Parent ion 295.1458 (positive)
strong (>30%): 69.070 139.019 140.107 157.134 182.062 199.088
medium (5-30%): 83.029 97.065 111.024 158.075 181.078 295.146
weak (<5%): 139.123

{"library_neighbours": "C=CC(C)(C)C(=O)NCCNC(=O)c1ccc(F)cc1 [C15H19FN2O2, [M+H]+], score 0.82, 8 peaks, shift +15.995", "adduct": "[M+H]+", "candidate_formulas": "C15H19FN2O3 (+1.9 ppm), C12H20F2N2O4 (-2.0 ppm), C13H16F2N6 (-6.6 ppm), C12H23FN2O3S (-9.6 ppm); 25 CHNOPSFCl formulas within 10 ppm", "formula": "C15H19FN2O3", "fragments": "199.088 C9H12FN2O2+; 182.062 C9H9FNO2+; 181.078 C9H10FN2O+; 157.134 C8H17N2O+; 140.107 C8H14NO+; 139.019 C7H4FO2+; 97.065 C6H9O+; 69.070 C5H9+", "smiles": "O=C(NCCNC(=O)C1CCCC1)c1cc(F)ccc1O", "instrument": "Bruker timsTOF Pro 2", "collision_energy": "20/40/60 eV combined", "ccs": "171.7"}
